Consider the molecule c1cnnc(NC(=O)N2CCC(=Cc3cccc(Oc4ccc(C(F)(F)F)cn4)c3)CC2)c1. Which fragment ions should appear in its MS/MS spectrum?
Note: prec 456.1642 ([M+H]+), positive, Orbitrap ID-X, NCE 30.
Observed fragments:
122.0344|1.000 <C5H4N3O+>
335.1365|0.636 <C18H18F3N2O+>
333.1212|0.260 <C18H16F3N2O+>
361.1151|0.089
239.0889|0.075
240.0931|0.066
306.1089|0.064
304.0941|0.060 <C17H13F3NO+>
456.1672|0.046
82.0648|0.044 <C5H8N+>
318.1099|0.041 <C18H15F3NO+>
